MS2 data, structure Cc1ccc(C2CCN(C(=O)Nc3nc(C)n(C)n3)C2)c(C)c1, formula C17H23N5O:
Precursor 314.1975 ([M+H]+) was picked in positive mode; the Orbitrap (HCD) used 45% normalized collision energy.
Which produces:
Ion m/z: 70.0648 109.0393 113.0818 131.0853 139.0612 144.0931 155.0811 159.1165 166.1225 215.1288 243.1239 314.1967
RA: 2 2 4 4 100 5 3 14 3 5 5 4
label: [C4H8N+] [C5H5N2O+] [C4H9N4+] [C10H11+] [C5H7N4O+] [C11H12+] - [C12H15+] - - - [C17H24N5O+]
